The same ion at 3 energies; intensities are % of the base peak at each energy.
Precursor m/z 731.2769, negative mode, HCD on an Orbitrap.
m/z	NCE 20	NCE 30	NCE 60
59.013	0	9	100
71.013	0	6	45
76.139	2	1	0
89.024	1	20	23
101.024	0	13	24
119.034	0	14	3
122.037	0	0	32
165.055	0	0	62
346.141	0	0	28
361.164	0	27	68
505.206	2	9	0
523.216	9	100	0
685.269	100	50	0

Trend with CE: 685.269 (C32H45O16-) dominant early, 59.013 (C2H3O2-) dominant late.
Adduct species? [M+HCOO]-. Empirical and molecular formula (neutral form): C32H46O16. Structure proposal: COc1cc(CC(COC2OC(CO)C(O)C(O)C2O)C(COC2OC(CO)C(O)C(O)C2O)Cc2ccc(O)c(OC)c2)ccc1O. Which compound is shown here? Secoisolariciresinol diglucoside.
